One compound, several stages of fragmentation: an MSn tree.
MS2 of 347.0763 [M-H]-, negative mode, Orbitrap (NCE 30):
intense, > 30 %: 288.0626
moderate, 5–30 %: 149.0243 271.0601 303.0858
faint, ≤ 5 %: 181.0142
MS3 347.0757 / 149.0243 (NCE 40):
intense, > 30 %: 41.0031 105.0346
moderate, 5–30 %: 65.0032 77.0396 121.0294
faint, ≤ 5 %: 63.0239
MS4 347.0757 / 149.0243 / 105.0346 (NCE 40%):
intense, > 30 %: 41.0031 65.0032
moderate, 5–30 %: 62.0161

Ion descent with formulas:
C17H15O8-, minus C9H10O5 gives C8H5O3-, minus CO2 gives C7H5O-
Formula: C17H16O8
Smiles: COC(=O)c1cc(OC)cc(O)c1Oc1cc(C)cc(O)c1C(=O)O
